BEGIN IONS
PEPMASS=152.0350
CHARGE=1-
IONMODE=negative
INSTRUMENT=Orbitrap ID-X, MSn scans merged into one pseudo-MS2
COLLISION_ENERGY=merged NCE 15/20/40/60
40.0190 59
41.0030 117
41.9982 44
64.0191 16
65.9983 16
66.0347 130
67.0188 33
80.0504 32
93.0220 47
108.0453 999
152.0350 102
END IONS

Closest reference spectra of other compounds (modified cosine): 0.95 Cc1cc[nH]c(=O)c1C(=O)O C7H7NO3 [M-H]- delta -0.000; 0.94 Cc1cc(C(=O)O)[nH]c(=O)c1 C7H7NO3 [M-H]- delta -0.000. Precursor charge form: [M-H]-. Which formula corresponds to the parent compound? C7H7NO3. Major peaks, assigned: 108.0453 C6H6NO-; 93.0220 C5H3NO-; 80.0504 C5H6N-; 66.0347 C4H4N-; 41.9982 CNO-. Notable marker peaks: 41.9982 = cyanate. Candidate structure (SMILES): Cc1cc(=O)[nH]cc1C(=O)O.
